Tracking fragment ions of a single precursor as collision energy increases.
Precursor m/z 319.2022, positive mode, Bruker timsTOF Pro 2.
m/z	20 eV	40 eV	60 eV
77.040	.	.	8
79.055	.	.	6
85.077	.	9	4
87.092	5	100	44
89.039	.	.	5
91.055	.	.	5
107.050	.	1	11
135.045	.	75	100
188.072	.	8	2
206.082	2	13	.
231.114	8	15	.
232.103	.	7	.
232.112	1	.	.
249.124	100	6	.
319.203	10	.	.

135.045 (C8H7O2+) becomes the base peak at high energy, while 249.124 (C13H17N2O3+) holds that role at low energy.
adduct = [M+H]+
fragments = 249.124 C13H17N2O3+, 231.114 C13H15N2O2+, 206.082 C11H12NO3+, 135.045 C8H7O2+, 107.050 C7H7O+, 87.092 C4H11N2+
formula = C18H26N2O3
smiles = CCC(C)(C)N1CCN(C(=O)Cc2cccc(C(=O)O)c2)CC1
